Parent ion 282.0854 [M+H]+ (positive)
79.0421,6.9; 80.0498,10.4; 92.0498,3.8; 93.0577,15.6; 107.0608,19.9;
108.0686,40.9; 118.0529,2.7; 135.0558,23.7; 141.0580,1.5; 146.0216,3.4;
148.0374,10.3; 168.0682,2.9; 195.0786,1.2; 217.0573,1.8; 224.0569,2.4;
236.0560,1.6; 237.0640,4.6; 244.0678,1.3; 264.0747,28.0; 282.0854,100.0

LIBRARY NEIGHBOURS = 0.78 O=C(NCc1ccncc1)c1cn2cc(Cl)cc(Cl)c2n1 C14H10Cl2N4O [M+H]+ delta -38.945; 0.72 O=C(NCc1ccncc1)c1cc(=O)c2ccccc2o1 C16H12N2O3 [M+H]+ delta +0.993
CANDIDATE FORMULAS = C13H10F3N3O (+1.9 ppm), C9H17FN3O2PS (+6.4 ppm), C15H11N3O3 (-6.8 ppm), C10H11N5O5 (+7.5 ppm); 32 CHNOPSFCl formulas within 10 ppm
FORMULA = C13H10F3N3O
FRAGMENTS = 264.0747 C13H9F3N3+, 135.0558 C7H7N2O+, 108.0686 C6H8N2+, 107.0608 C6H7N2+, 93.0577 C6H7N+
SMILES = O=C(NCc1ccncc1)c1ccc(C(F)(F)F)cn1
INSTRUMENT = Bruker timsTOF Pro 2
COLLISION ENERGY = stepped 20/40/60 eV
CCS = 166.1
